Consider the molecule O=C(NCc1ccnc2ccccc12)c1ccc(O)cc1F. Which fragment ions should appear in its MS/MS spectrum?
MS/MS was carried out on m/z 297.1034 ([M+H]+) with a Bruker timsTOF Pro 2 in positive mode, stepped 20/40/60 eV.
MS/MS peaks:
m/z: 83.0291; Int: 17 [C5H4F+]
m/z: 111.0244; Int: 8 [C6H4FO+]
m/z: 115.0545; Int: 2
m/z: 130.0655; Int: 37 [C9H8N+]
m/z: 139.0195; Int: 84 [C7H4FO2+]
m/z: 142.0656; Int: 4 [C10H8N+]
m/z: 143.0728; Int: 4 [C10H9N+]
m/z: 157.0759; Int: 5 [C10H9N2+]
m/z: 158.0839; Int: 6 [C10H10N2+]
m/z: 159.0918; Int: 10 [C10H11N2+]
m/z: 297.1036; Int: 100 [C17H14FN2O2+]
CCS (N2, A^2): 170.1
